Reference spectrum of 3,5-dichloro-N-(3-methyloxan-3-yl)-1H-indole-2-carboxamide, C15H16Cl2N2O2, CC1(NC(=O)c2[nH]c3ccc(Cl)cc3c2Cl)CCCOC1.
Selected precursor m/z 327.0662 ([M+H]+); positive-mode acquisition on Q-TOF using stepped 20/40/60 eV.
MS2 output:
Product m/z|RelativeIntensity
99.081|1000
116.107|69
156.961|233
183.972|278
211.967|578
228.994|485
327.067|754
